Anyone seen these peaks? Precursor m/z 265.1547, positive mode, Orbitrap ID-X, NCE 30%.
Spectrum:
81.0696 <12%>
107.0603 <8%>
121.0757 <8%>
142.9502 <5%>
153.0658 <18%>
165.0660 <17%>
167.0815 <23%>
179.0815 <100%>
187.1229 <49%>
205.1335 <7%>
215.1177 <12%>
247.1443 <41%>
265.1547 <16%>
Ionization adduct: [M+H]+
Main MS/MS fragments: 247.1443 C14H19N2O2+, 187.1229 C12H15N2+, 179.0815 C9H11N2O2+
Which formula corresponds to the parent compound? C14H20N2O3
Degree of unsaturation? 6
Can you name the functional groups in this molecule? ester; alcohol; methoxy; pyridine
In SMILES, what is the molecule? COC(=O)c1cccc(N(C)CC2CCCC2O)n1
Identify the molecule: methyl 6-{[(2-hydroxycyclopentyl)methyl](methyl)amino}pyridine-2-carboxylate
